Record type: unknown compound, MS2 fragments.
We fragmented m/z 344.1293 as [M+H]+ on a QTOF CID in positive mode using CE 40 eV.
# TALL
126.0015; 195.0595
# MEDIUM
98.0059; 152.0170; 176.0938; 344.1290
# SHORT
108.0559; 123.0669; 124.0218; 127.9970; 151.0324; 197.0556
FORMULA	C15H17N7OS
SMILES	s1cnc(C)c1C(=O)N1CCN(c2cncc3nc(C)nn23)CC1
NAME	1-(4-methyl-1,3-thiazole-5-carbonyl)-4-{2-methyl-[1,2,4]triazolo[1,5-a]pyrazin-5-yl}piperazine
